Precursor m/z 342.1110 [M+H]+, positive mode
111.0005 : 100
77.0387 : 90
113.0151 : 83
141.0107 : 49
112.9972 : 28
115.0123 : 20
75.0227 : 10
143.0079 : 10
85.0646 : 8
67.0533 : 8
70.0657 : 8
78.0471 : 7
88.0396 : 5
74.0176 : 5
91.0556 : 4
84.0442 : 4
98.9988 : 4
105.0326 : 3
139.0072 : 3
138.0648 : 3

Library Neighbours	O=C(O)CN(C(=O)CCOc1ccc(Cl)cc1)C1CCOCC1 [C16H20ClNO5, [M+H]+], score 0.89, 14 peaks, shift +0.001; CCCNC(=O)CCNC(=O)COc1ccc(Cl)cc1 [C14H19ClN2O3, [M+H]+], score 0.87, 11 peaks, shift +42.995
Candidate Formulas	C13H21ClFNO6 (-1.2 ppm), C16H20ClNO5 (+2.1 ppm), C23H13F2N (+6.2 ppm); 76 CHNOPSFCl formulas within 10 ppm
Formula	C16H20ClNO5
Rdbe	7
Groups	carboxylic acid; amide; benzene ring; aryl chloride
Smiles	O=C(O)CN(C(=O)CCOc1ccccc1Cl)C1CCOCC1
Instrument	Bruker timsTOF Pro 2
Collision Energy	60 eV
Ccs	179.0
